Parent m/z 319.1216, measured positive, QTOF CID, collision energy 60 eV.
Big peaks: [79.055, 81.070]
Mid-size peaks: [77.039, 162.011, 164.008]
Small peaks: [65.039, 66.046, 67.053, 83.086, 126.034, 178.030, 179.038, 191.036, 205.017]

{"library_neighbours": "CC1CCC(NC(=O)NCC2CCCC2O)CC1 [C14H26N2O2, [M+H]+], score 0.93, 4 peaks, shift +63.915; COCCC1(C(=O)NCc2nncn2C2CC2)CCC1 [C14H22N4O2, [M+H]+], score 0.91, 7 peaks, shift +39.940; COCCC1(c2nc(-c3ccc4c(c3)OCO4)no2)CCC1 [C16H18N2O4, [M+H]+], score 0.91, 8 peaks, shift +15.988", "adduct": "[M+H]+", "neutral_mass": "318.1135", "candidate_formulas": "C12H22ClF3N2S (-0.3 ppm), C17H19ClN2O2 (+2.6 ppm), C13H12F2N8 (-3.1 ppm), C11H20F2O8 (+5.3 ppm), C9H16FN8O2P (+8.0 ppm); 58 CHNOPSFCl formulas within 10 ppm", "formula": "C17H19ClN2O2", "fragments": "162.011 C9H5ClN+; 81.070 C6H9+; 79.055 C6H7+; 77.039 C6H5+", "rdbe": "9", "groups": "amide, methoxy, benzene ring, pyridine, aryl chloride", "smiles": "COCCC1(C(=O)Nc2ccc3cccc(Cl)c3n2)CCC1"}
